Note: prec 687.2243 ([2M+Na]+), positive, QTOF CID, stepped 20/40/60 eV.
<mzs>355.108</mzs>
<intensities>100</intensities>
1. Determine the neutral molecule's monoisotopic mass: 332.1172
2. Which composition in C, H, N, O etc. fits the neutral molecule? C17H17FN2O4
